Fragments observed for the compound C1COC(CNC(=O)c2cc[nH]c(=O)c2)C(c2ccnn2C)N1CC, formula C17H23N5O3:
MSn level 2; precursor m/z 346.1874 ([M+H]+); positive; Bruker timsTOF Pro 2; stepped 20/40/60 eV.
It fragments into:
big peaks (above 30% of base peak)	126.092, 346.188, 125.071, 275.114, 122.024, 208.145, 301.130, 72.081
CCS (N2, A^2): 185.8
